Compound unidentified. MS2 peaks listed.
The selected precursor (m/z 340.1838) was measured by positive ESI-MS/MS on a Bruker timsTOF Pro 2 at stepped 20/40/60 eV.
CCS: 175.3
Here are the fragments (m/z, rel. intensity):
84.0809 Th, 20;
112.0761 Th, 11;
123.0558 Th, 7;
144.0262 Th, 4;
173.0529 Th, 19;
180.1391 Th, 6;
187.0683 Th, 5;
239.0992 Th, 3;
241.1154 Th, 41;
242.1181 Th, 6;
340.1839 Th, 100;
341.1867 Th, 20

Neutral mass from [M+H]+: 340.1838 - 1.0073 = 339.1765 Da.
How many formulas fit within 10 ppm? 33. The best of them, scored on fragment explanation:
C12H21N9O3 -0.6 ppm, 81%
C17H23F2N3O2 +2.0 ppm, 81%
C12H24ClF2N7 +4.6 ppm, 81%
C20H22FN3O +5.4 ppm, 81%
C13H19F2N9 +10.0 ppm, 81%
The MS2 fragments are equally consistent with C17H23F2N3O2 and with C12H21N9O3; C17H23F2N3O2 is the formula (+2.0 ppm, RDBE 7).
Which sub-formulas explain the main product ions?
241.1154 C12H15F2N2O+, loss of C5H9NO
173.0529 C7H7F2N2O+, loss of C10H17NO
123.0558 C6H7N2O+, loss of C11H17F2NO
112.0761 C6H10NO+, loss of C11H14F2N2O
84.0809 C5H10N+, loss of C12H14F2N2O2; tetrahydropyridinium (piperidine type)
What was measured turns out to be O=C1CCCCN1CC1CCN(c2ccc(OC(F)F)cn2)CC1, i.e. C17H23F2N3O2.
